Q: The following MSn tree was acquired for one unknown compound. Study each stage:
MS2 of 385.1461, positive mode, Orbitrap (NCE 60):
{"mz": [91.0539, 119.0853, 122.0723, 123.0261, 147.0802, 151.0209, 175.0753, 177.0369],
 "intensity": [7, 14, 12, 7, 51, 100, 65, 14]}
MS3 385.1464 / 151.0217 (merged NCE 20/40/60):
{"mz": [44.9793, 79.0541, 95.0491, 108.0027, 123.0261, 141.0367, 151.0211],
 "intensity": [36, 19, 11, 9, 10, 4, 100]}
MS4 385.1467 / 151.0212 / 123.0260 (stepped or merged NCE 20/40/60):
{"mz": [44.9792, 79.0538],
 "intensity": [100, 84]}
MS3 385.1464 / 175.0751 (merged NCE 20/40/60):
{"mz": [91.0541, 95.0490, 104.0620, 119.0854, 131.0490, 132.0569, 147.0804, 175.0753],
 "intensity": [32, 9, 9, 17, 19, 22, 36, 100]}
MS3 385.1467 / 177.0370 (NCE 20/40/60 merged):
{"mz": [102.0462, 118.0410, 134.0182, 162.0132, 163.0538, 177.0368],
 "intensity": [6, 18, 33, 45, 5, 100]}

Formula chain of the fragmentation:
C22H25O4S+, minus C14H18O3 gives C8H7OS+, minus CO gives C7H7S+
C22H25O4S+, minus C11H14O2S gives C11H11O2+
C22H25O4S+, minus C12H16O3 gives C10H9OS+
Name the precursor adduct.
[M+H]+
Determine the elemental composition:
C22H24O4S
Elucidated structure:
CSc1ccc(C(=O)C=Cc2cc(C)c(OC(C)(C)C(=O)O)c(C)c2)cc1
State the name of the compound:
Elafibranor
